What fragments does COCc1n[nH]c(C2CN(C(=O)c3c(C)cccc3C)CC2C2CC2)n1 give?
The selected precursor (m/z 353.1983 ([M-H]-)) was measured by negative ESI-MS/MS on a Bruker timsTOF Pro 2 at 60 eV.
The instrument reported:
m/z 80.0517 0.25 / 95.0502 0.35 / 96.0565 0.38 / 105.0708 0.39 / 106.0420 0.26 / 106.0672 0.81 / 116.0505 0.25 / 130.0662 0.38 / 132.0819 0.61 / 138.0692 0.23 / 146.0727 0.98 / 159.0685 0.39 / 160.0762 0.98 / 160.0877 0.54 / 161.0952 0.76 / 162.1044 0.75 / 176.0833 0.24 / 189.1156 1.00 / 192.1167 0.24 / 221.1414 0.21
Ion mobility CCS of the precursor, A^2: 201.8
